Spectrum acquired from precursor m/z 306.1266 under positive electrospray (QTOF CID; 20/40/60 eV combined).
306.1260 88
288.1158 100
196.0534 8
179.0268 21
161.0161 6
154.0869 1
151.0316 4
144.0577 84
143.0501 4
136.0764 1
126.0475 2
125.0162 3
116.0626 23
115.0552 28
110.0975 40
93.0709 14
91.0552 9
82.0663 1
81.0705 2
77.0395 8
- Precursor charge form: [M+H]+
- Which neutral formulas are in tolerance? C17H20ClNO2 (+3.5 ppm), C8H16FN9OS (+3.5 ppm), C15H16FN3O3 (+5.7 ppm), C13H18F3N3S (+6.5 ppm), C11H19N3O7 (-9.8 ppm); 41 CHNOPSFCl formulas within 10 ppm
- Elemental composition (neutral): C17H20ClNO2
- What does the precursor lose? H2O (water) to 288.1158
- SMILES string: O=C(C1CC1c1cccc(Cl)c1)N1CCC2CCC(O)C21
